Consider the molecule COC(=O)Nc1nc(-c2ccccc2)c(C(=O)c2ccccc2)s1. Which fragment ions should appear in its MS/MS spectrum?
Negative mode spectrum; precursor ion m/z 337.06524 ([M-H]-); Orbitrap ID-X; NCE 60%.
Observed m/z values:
{[41.99797,100](CNO-)  [93.03386,4]  [99.01929,23]  [133.01087,85]  [145.03981,5]  [169.03966,3]  [277.04321,2](C16H9N2OS-)}
